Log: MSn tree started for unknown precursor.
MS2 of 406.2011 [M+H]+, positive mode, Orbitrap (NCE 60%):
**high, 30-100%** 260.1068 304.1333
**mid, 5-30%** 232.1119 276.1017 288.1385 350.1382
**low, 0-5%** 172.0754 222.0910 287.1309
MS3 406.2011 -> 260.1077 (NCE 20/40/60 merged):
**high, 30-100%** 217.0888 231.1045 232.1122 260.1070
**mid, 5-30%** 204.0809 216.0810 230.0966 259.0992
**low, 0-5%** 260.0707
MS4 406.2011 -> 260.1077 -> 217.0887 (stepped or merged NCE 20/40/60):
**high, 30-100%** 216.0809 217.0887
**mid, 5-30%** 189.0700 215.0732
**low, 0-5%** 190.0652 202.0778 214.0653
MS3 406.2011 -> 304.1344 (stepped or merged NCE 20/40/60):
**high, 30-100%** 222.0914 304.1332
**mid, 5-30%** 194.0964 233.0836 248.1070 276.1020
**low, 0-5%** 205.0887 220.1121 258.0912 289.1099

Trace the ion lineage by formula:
C25H28NO4+ -(C7H14O3)-> C18H14NO+ -(C2H3O)-> C16H11N+
C25H28NO4+ -(C5H10O2)-> C20H18NO2+
Formula: C25H27NO4
Smiles: Cc1nc2ccccc2c(-c2ccc3c(c2)CCCO3)c1C(OC(C)(C)C)C(=O)O
